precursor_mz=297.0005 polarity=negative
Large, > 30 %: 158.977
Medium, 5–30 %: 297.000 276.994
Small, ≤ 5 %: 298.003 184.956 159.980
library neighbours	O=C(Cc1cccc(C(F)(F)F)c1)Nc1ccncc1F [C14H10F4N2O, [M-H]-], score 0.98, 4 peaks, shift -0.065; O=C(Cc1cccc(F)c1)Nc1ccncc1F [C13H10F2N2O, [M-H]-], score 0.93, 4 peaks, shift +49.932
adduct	[M-H]-
formula	C13H9Cl2FN2O
groups	amide, benzene ring, pyridine, aryl fluoride, aryl chloride
smiles	O=C(Cc1ccc(Cl)c(Cl)c1)Nc1ccncc1F
instrument	Bruker timsTOF Pro 2
collision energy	20 eV
ccs	164.5
